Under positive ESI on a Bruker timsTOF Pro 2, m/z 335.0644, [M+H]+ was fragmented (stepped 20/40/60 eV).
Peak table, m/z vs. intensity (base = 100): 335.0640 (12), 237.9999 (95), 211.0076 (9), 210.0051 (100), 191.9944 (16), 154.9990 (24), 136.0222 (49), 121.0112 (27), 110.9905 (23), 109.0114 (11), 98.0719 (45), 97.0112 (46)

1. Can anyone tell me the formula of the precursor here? C14H15N4O2S2+
2. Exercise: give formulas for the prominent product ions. 237.9999 C10H8NO2S2+; 210.0051 C9H8NOS2+; 191.9944 C9H6NS2+; 136.0222 C7H6NS+; 110.9905 C5H3OS+; 98.0719 C4H8N3+
3. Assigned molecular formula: C14H14N4O2S2
4. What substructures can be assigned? amide; thioether; thiophene; pyrazole
5. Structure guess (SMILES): c1csc(-c2cc(CSCC(=O)Nc3cc(C)n[nH]3)no2)c1
6. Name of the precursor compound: N-(3-methyl-1H-pyrazol-5-yl)-2-({[5-(thiophen-2-yl)-1,2-oxazol-3-yl]methyl}sulfanyl)acetamide
